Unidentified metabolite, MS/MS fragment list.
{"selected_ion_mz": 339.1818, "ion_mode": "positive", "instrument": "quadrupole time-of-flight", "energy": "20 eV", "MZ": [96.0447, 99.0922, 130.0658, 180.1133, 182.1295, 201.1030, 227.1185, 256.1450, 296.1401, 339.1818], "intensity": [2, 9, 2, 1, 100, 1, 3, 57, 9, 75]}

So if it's [M+H]+, the molecule itself is 339.1818 - 1.0073 = 338.1745 Da.
Of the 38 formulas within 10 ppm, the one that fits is C19H22N4O2 (+0.7 ppm, RDBE 11).
Peak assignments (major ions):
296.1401 C17H18N3O2+, loss of C2H5N
256.1450 C15H18N3O+, loss of C4H5NO
227.1185 C14H15N2O+, loss of C5H8N2O
182.1295 C9H16N3O+, loss of C10H7NO
99.0922 C5H11N2+, loss of C14H12N2O2
Record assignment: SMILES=C(=O)(CCc1ccc(C#N)cc1)N1CCN(Cc2cc(C)no2)CC1; formula=C19H22N4O2
